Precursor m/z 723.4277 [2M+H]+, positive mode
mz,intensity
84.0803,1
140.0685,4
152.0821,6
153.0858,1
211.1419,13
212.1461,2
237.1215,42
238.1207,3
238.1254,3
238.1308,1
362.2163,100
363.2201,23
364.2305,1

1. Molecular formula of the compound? C16H26F3N5O
2. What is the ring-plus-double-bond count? 5
3. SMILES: CCCn1cc(NC(=O)N2CCC(CN(CC)CC(F)(F)F)C2)cn1
4. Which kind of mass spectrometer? Bruker timsTOF Pro 2
5. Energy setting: 40 eV
6. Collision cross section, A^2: 275.6
